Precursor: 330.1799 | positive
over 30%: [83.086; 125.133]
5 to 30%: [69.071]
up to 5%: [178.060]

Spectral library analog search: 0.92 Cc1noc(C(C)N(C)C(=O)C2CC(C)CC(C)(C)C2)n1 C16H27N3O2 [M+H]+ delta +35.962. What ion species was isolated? [M+H]+. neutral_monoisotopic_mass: 329.1715. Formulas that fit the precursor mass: C11H20FN9O2 (+0.7 ppm), C15H27ClF3NO (-2.1 ppm), C16H22F3N3O (+3.4 ppm); 33 CHNOPSFCl formulas within 10 ppm. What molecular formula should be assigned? C16H22F3N3O. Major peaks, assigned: 125.133 C9H17+; 83.086 C6H11+; 69.071 C5H9+. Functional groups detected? amide; pyrimidine; trifluoromethyl. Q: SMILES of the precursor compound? CC1CCC(C)(C(=O)NCc2nccc(C(F)(F)F)n2)C1(C)C. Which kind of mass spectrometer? Bruker timsTOF Pro 2. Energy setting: 40 eV. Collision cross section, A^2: 173.8.
